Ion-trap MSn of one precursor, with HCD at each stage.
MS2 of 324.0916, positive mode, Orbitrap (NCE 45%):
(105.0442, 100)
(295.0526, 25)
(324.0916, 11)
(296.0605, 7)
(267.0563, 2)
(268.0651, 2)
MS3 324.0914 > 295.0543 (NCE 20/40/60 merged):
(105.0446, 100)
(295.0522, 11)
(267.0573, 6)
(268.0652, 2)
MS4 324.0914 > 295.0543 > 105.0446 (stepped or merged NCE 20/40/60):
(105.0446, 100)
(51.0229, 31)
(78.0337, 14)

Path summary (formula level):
C16H14N5OS+ -(C2H5)-> C14H9N5OS+
Question: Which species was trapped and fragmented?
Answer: [M+H]+
Question: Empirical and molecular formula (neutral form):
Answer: C16H13N5OS
Question: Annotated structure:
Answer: CCOc1ccccc1-c1nn2c(-c3ccncc3)nnc2s1
